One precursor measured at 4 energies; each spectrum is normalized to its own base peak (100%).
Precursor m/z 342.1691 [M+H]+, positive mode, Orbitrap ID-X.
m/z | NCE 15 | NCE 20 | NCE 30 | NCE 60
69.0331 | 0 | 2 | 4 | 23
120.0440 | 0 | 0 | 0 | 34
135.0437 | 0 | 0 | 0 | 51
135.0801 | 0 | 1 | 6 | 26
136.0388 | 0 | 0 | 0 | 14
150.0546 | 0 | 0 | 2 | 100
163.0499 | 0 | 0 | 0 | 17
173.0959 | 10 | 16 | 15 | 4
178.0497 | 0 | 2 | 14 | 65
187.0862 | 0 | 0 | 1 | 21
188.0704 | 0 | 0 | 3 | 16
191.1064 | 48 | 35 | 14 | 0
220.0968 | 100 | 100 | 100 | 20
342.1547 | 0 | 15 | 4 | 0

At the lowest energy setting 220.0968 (C12H14NO3+) is the base peak; at the highest, 150.0546 (C8H8NO2+) is.
- Composition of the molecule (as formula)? C20H23NO4
- Structure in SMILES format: COC(=O)c1cccc(NC(=O)CCCOc2ccc(C)cc2C)c1
